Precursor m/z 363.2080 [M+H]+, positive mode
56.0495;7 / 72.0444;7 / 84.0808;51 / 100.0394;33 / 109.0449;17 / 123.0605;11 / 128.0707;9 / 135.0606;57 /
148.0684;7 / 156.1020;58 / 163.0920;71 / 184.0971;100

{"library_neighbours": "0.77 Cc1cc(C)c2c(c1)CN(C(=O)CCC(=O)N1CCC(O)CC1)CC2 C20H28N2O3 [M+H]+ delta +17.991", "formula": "C20H27FN2O3", "smiles": "CC1Cc2cc(F)ccc2C(C)N1C(=O)CCC(=O)N1CCC(O)CC1", "instrument": "Orbitrap ID-X", "collision_energy": "60% (normalized)"}
